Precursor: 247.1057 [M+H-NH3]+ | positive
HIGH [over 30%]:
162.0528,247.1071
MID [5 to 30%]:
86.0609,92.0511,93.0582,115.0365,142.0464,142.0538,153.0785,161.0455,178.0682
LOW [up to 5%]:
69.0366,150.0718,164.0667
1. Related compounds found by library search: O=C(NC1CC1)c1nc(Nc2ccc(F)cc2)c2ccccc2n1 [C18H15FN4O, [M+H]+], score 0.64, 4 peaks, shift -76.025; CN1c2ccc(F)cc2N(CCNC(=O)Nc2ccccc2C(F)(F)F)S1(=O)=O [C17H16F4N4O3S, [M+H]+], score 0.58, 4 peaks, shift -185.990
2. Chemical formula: C11H16F3N3O
3. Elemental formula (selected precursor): C11H14F3N2O+
4. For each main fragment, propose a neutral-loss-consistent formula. 162.0528 C7H7F3N+; 161.0455 C7H6F3N+; 86.0609 C4H8NO+
5. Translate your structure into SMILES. C1NCC2(CNC(=O)C3(N)CC3)CC12C(F)(F)F
6. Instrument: Bruker timsTOF Pro 2
7. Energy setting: 20/40/60 eV combined
8. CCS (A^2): 142.5
